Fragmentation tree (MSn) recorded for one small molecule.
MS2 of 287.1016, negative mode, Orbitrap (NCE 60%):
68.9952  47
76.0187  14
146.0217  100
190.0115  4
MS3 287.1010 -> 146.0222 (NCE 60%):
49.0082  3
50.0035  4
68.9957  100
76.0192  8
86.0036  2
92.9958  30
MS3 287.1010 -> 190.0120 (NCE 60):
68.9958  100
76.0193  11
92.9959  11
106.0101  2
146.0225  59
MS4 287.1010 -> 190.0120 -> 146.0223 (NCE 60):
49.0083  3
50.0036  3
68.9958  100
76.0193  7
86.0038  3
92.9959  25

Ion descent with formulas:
C13H14F3N2O2- -(C7H11NO2)-> C6H3F3N-
{"adduct": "[M-H]-", "formula": "C13H15F3N2O2", "smiles": "O=C(NCC1CCCOC1)c1ccc(C(F)(F)F)nc1"}
